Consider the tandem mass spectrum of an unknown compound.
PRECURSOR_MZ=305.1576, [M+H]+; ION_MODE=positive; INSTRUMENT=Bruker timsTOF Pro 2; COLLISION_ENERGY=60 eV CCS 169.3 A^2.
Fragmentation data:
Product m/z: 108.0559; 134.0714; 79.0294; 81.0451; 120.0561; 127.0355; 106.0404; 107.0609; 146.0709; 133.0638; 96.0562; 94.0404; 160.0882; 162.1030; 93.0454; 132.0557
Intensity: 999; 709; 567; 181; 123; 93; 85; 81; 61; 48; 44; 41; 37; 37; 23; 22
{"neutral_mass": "304.1500", "precursor_ion": "C16H19F2N4+", "fragments": "134.0714 C7H8N3+; 120.0561 C6H6N3+; 108.0559 C5H6N3+; 81.0451 C4H5N2+; 79.0294 C4H3N2+", "formula": "C16H18F2N4", "smiles": "Fc1ccc(F)c(CNC2CCN(c3ncccn3)CC2)c1"}
